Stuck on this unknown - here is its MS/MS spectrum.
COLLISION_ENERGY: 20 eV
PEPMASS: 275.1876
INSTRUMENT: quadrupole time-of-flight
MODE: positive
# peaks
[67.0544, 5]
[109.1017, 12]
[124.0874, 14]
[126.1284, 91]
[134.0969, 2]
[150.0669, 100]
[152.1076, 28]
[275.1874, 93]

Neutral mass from [M+H]+: 275.1876 - 1.0073 = 274.1803 Da.
A 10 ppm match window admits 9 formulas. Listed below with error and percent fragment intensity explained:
C12H23FN4O2 -0.7 ppm, 60%
C13H27N2O2P -2.5 ppm, 54%
C15H22N4O +3.5 ppm, 100%
C12H26N4OS -8.8 ppm, 60%
Formula C15H22N4O matches the most product ion signal (+3.5 ppm, 7 rings plus double bonds).
Sub-formulas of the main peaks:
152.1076 C9H14NO+, loss of C6H9N3
150.0669 C7H8N3O+, loss of C8H15N
126.1284 C8H16N+, loss of C7H7N3O
124.0874 C6H10N3+, loss of C9H13NO
109.1017 C8H13+, loss of C7H10N4O
67.0544 C5H7+, loss of C10H16N4O
Substructure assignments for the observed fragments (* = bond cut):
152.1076 *C(=O)N1CCCC1C1CCC1
150.0669 *C(=O)Nc1cc(C)c(C)nn1
126.1284 *N1CCCC1C1CCC1
124.0874 *Nc1cc(C)c(C)nn1
The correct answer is 2-cyclobutyl-N-(5,6-dimethylpyridazin-3-yl)pyrrolidine-1-carboxamide, C15H22N4O, SMILES c1(C)nnc(NC(=O)N2CCCC2C2CCC2)cc1C.
